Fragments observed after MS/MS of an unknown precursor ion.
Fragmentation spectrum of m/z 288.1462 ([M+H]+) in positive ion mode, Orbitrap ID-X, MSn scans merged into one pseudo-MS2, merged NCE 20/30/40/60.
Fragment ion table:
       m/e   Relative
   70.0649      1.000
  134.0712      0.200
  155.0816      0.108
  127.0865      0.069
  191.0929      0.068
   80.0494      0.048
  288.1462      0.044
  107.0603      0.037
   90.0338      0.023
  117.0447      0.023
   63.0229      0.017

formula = C14H17N5O2
smiles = O=C(CNC(=O)C1CCCN1)Nc1ccc2cn[nH]c2c1
